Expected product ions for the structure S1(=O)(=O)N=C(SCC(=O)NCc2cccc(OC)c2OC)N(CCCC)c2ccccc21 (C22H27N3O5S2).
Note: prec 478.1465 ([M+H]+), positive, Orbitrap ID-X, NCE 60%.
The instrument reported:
- strong: 136.0518 [C8H8O2+]
- medium: 57.0698 [C4H9+] 91.0541 [C7H7+] 135.0440 [C8H7O2+] 150.0007 [C7H4NOS+] 151.0753 [C9H11O2+] 168.0113 [C7H6NO2S+] 215.9785 [C7H6NO3S2+] 254.9894 [C9H7N2O3S2+]
- weak: 165.9779 [C7H4NS2+] 166.0196 [C7H6N2OS+] 226.9946 [C8H7N2O2S2+]
